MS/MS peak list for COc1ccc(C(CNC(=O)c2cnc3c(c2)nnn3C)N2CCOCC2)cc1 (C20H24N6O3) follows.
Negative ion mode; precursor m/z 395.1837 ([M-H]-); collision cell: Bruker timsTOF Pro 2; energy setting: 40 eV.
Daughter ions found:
90.0224 <848>  105.0459 <187>  131.0360 <36>[C6H3N4-]  133.0513 <999>[C6H5N4-]  146.0357 <391>[C7H4N3O-]  161.0600 <187>[C10H9O2-]  176.0566 <42>[C7H6N5O-]  395.1827 <29>[C20H23N6O3-]
CCS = 205.5
